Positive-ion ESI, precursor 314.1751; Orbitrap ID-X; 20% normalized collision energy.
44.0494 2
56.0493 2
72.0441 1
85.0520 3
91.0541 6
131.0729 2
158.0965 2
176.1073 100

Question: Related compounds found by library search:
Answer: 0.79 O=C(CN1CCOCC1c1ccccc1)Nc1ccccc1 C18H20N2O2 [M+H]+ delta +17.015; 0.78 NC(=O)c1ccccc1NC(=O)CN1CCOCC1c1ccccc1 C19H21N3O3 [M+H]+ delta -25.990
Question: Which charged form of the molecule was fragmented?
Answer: [M+H]+
Question: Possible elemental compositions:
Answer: C19H23NO3 (+0.1 ppm), C12H23N7OS (-2.1 ppm), C16H24FNO4 (-3.6 ppm), C14H23F4NO2 (+4.3 ppm); 14 CHNOPSFCl formulas within 5 ppm
Question: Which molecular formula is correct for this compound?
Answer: C19H23NO3
Question: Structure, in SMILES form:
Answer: CCOc1ccccc1OC(c1ccccc1)C1CNCCO1
Question: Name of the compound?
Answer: Reboxetine
